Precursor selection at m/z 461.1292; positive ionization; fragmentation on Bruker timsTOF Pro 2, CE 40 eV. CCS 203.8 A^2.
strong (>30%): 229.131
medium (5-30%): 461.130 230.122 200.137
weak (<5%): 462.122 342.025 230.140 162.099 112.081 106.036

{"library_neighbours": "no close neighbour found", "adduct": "[M+Na]+", "candidate_formulas": "C19H26N4O4S2 (+1.0 ppm), C11H28ClN6O8P (+1.1 ppm), C11H26Cl2F2N10S (-1.8 ppm), C22H17F3N6O (-3.7 ppm), C17H17F3N8O3 (+5.5 ppm); 259 CHNOPSFCl formulas within 10 ppm", "formula": "C19H26N4O4S2", "fragments": "229.131 C12H18N2NaO+", "rdbe": "9", "smiles": "CCN(Cc1ccc(C(=O)N(C)C)cc1)C(=O)NCc1ccc(S(=O)(=O)NC)s1"}
